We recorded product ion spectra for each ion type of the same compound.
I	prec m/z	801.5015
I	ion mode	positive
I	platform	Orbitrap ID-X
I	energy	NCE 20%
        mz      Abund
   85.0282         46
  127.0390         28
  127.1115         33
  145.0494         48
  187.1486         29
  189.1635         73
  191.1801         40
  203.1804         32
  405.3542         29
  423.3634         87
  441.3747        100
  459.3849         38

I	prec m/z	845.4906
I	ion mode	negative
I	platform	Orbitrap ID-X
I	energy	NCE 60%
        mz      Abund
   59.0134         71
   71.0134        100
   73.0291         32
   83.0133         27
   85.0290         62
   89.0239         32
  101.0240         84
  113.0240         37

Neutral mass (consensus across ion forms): 800.4942 from 801.5015 as [M+H]+, 800.4924 from 845.4906 as [M+HCOO]-
{"formula": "C42H72O14", "fragments": "from the [M+H]+ precursor, 441.3747 C30H49O2+, 423.3634 C30H47O+, 189.1635 C14H21+, 145.0494 C6H9O4+, 85.0282 C4H5O2+", "class": "Lipids and lipid-like molecules > Steroids and steroid derivatives > Steroidal glycosides", "np_class": "Terpenoids > Triterpenoids", "smiles": "CC(CCC(OC1OC(CO)C(O)C(O)C1O)C(C)(C)O)C1CCC2(C)C3CC=C4C(CCC(OC5OC(CO)C(O)C(O)C5O)C4(C)C)C3(C)C(O)CC12C", "name": "Mogroside IIe", "reported_from": "Siraitia grosvenorii"}
